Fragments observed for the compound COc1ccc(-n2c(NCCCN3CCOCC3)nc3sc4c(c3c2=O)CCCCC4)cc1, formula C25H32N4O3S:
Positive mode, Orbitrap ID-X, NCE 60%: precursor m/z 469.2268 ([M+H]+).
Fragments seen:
- strong [above 30% of base peak]: 382.1584 [C21H24N3O2S+], 354.1270 [C19H20N3O2S+], 325.1008 [C18H17N2O2S+], 162.0551
- medium [5-30%]: 367.1348, 298.0645 [C15H12N3O2S+], 274.1010 [C14H16N3OS+], 206.0636, 192.0478, 161.0711, 128.1070 [C7H14NO+], 100.0757 [C5H10NO+]
